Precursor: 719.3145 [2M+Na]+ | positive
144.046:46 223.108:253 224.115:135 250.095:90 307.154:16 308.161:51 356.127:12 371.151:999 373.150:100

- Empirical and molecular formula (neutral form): C17H24N4O2S
- In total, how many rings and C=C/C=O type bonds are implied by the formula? 8
- Annotation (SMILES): Cc1cc(C)cc(-n2nc(NC(=O)NC(C)CS(C)=O)cc2C)c1
- Instrument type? Bruker timsTOF Pro 2
- Which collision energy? stepped 20/40/60 eV
- Collision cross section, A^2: 288.4
